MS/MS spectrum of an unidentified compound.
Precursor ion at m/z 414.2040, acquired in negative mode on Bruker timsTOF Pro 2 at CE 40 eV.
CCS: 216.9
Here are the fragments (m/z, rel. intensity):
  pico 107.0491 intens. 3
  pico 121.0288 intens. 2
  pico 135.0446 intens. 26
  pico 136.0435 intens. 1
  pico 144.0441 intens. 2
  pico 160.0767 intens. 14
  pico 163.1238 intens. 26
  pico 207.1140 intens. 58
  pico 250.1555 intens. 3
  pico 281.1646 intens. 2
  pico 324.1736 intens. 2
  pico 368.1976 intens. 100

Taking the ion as [M+HCOO]-, the neutral mass is 414.2040 - 44.9982 = 369.2058 Da.
Formula: C21H27N3O3, +1.5 ppm, RDBE 10 (one of 45 candidates at 10 ppm).
Fragment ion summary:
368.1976 C21H26N3O3-, loss of formic acid from the adduct (CH2O2)
207.1140 C11H15N2O2-, loss of C11H13NO3
163.1238 C10H15N2-, loss of C12H13NO5
160.0767 C10H10NO-, loss of C12H18N2O4
135.0446 C8H7O2-, loss of C14H21N3O3
ID: Cn1cc(C(=O)N2CCOC(c3cccc(O)c3)C2)c(C2CCCCC2)n1  FORMULA: C21H27N3O3
